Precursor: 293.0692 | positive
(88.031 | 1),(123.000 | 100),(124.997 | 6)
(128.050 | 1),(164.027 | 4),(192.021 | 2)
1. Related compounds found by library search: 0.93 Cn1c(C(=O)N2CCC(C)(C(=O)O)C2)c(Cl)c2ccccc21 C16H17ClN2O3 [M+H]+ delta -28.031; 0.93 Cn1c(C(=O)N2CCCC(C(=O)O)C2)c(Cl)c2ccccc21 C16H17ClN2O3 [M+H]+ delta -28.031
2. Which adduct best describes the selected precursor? [M+H]+
3. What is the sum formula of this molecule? C14H13ClN2O3
4. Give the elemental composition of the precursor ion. C14H14ClN2O3+
5. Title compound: 1-(3-chloro-1-methyl-1H-indole-2-amido)cyclopropane-1-carboxylic acid
6. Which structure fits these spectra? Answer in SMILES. Cn1c(C(=O)NC2(C(=O)O)CC2)c(Cl)c2ccccc21
7. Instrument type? Bruker timsTOF Pro 2
8. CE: 60 eV
9. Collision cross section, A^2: 159.3
